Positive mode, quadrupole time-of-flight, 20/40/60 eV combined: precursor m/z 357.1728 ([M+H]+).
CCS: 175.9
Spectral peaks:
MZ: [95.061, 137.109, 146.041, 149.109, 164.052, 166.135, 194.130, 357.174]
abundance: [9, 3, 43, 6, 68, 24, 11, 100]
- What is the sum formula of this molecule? C19H21FN4O2
- What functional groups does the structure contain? amide, lactam, benzene ring, pyrrolidine, pyrazole, aryl fluoride
- Propose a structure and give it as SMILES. C1CC(Cc2cnn(C)c2)CN1C(=O)C1CC(=O)Nc2cc(F)ccc21
